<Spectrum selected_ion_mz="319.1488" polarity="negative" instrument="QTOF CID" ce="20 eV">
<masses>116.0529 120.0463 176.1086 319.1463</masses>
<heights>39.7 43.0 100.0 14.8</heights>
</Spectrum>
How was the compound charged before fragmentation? [M-H]-. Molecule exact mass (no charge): 320.1558. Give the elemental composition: C17H24N2O2S. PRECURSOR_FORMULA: C17H23N2O2S-. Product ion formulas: 176.1086 C11H14NO-, 120.0463 C7H6NO-, 116.0529 C5H10NS-. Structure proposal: CC1(C)CC(NC(=O)NC2CCSCC2)c2ccccc2O1.
